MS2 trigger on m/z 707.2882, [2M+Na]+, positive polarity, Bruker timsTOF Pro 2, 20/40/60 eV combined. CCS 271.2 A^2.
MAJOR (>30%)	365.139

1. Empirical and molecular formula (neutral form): C18H19FN4O2
